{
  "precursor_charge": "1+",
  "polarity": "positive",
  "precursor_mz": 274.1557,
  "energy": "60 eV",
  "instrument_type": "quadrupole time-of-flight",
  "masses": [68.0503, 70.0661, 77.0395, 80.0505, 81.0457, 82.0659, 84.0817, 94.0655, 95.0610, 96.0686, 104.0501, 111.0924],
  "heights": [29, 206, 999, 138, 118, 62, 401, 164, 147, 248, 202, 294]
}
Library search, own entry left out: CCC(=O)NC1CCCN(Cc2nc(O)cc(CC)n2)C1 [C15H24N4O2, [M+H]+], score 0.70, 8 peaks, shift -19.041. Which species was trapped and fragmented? [M+H]+. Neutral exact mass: 273.1477. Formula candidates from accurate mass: C8H19N9S (0.0 ppm), C15H19N3O2 (+2.6 ppm), C14H24ClNO2 (-4.1 ppm); 13 CHNOPSFCl formulas within 10 ppm. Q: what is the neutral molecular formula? C15H19N3O2. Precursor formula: C15H20N3O2+. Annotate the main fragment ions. 111.0924 C6H11N2+, 77.0395 C6H5+. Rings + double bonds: 8. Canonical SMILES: c1ccc(-n2c(=O)c(NC(C)=O)c(C(C)C)n2C)cc1.
